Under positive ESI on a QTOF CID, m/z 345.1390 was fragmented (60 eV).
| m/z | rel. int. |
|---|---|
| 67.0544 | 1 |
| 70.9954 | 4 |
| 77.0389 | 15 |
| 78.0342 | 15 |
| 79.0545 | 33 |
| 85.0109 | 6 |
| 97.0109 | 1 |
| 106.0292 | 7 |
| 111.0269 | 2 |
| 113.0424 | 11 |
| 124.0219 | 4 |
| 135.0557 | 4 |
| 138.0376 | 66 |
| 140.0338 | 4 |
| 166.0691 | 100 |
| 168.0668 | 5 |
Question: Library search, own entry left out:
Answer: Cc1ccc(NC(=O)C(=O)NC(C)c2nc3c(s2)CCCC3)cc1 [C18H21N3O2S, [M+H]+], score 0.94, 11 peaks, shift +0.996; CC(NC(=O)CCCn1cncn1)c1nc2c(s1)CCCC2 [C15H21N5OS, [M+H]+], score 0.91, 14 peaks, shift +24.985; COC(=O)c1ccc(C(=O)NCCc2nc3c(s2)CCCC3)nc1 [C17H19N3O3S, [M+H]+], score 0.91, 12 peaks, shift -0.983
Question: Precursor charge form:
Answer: [M+H]+
Question: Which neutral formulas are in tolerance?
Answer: C9H22ClFN8OS (+2.1 ppm), C17H20N4O2S (+3.0 ppm), C11H22F2N4O4S (-3.7 ppm), C11H25ClN4O4S (+9.4 ppm), C14H22Cl2N6 (+9.9 ppm); 71 CHNOPSFCl formulas within 10 ppm
Question: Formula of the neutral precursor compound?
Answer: C17H20N4O2S
Question: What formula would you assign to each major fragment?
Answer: 166.0691 C9H12NS+; 138.0376 C7H8NS+; 135.0557 C7H7N2O+; 124.0219 C6H6NS+; 106.0292 C6H4NO+; 78.0342 C5H4N+
Question: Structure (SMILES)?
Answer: CC(NC(=O)CNC(=O)c1ccccn1)c1nc2c(s1)CCCC2
